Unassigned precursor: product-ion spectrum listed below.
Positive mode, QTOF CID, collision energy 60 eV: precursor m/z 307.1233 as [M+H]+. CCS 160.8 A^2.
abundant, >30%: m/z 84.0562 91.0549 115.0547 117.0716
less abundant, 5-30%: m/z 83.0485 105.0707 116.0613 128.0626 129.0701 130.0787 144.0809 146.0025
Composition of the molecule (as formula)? C14H18N4O2S
Key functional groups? sulfonamide; benzene ring; pyrrolidine
Molecular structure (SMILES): Cn1cnnc1S(=O)(=O)N1CCC(C)(c2ccccc2)C1
Library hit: 4-methyl-3-[(3-methyl-3-phenylpyrrolidin-1-yl)sulfonyl]-4H-1,2,4-triazole
